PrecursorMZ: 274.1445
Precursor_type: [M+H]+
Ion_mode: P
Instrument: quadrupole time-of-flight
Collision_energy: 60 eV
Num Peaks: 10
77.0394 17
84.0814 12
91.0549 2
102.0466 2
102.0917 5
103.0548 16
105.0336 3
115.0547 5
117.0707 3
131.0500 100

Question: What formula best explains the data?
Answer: C16H19NO3
Question: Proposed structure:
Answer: c12ccccc1oc(CCC(=O)N1CCCC1CO)c2
Question: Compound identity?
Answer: 3-(1-benzofuran-2-yl)-1-[(2R)-2-(hydroxymethyl)pyrrolidin-1-yl]propan-1-one
